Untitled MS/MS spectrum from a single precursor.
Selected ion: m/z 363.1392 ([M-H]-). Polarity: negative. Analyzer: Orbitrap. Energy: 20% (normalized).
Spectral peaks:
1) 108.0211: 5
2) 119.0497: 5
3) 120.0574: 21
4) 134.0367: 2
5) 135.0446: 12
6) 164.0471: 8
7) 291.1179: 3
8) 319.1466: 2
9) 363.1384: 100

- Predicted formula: C23H21FO3
- Best-matching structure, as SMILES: Cc1ccc(-c2ccc(F)cc2COc2ccc(CCC(=O)O)cc2)cc1
